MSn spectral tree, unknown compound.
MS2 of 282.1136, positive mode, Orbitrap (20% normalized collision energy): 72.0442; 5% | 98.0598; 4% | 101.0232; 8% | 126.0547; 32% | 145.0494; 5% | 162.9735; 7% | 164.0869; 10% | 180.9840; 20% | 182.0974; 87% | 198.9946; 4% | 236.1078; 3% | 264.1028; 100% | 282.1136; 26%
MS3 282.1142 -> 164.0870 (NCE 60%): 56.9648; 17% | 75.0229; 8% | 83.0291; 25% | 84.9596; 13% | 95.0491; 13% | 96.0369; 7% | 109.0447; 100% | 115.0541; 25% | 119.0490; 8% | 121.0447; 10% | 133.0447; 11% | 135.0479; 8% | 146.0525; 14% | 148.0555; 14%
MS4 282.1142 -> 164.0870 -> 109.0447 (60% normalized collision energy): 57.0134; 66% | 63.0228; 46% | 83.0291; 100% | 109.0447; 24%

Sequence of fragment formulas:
C14H17FNO4+ -(C4H6O4)-> C10H11FN+ -(C3H5N)-> C7H6F+
1. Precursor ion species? [M+H]+
2. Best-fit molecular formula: C14H16FNO4
3. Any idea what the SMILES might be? O=C(O)CCC(=O)N1CCOC(c2ccc(F)cc2)C1
